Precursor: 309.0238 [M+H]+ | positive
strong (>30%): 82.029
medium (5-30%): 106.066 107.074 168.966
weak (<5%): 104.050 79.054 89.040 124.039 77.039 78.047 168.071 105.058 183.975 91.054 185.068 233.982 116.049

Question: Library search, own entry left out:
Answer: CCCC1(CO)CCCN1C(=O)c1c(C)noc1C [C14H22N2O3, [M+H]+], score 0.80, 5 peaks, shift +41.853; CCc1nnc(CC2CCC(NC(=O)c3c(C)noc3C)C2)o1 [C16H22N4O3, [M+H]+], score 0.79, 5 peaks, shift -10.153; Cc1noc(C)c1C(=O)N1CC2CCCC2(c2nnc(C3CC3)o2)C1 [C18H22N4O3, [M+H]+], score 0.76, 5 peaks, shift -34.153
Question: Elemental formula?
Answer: C13H13BrN2O2
Question: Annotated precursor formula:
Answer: C13H14BrN2O2+
Question: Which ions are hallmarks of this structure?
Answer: 77.039 = phenyl
Question: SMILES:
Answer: Cc1ccc(NC(=O)c2c(C)noc2C)c(Br)c1
Question: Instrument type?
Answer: Bruker timsTOF Pro 2
Question: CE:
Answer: 60 eV
Question: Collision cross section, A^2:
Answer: 159.5
